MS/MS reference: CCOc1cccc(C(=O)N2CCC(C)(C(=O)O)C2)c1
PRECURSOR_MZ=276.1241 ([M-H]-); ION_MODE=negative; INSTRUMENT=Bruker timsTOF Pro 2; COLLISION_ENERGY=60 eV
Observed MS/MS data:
low abundance [0-5%] | 77.039 [C6H5-]	121.069	148.039 [C8H6NO2-]
less abundant [5-30%] | 118.030 [C7H4NO-]
abundant [30-100%] | 92.026 [C6H4O-]
CCS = 167.4
